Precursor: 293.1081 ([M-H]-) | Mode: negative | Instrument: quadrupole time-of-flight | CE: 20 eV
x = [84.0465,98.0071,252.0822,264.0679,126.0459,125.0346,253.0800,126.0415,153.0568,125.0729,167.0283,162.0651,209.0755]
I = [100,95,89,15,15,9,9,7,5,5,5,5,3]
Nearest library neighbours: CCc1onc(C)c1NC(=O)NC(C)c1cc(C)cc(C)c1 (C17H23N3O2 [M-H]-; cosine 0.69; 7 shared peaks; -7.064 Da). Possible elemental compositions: C21H14N2 (-1.1 ppm), C13H18N4O2S (+1.1 ppm), C11H23N2O3PS (-4.5 ppm), C15H19ClN2O2 (+6.4 ppm); 31 CHNOPSFCl formulas within 10 ppm. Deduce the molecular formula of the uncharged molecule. C13H18N4O2S. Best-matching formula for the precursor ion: C13H17N4O2S-. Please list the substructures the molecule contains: urea, thiazole. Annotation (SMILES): n1oc(CC)c(NC(=O)NC(C)c2ncc(C)s2)c1C.
